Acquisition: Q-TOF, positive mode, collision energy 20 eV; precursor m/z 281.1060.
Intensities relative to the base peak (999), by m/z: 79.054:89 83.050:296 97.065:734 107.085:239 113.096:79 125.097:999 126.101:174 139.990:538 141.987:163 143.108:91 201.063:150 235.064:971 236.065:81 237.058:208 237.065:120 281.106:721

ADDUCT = [M+H]+
PRECURSOR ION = C14H18ClN2O2+
FORMULA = C14H17ClN2O2
SMILES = CC(=O)Nc1cc(Cl)ccc1C(=O)N1CCCCC1
